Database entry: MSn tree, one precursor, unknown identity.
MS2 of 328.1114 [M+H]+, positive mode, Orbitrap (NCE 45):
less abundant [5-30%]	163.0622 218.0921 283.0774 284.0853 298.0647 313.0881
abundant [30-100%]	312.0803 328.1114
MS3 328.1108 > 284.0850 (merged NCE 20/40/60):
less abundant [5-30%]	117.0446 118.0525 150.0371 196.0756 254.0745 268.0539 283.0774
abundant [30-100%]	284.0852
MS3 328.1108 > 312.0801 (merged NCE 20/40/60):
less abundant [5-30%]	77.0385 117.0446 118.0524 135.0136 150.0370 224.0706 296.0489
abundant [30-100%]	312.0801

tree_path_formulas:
C17H18N3O2S+ -(C2H4O)-> C15H14N3OS+
C17H18N3O2S+ -(CH4)-> C16H14N3O2S+
1. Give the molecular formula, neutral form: C17H17N3O2S
2. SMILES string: COc1ccc(-c2nnc(SC)n2-c2ccccc2)cc1OC
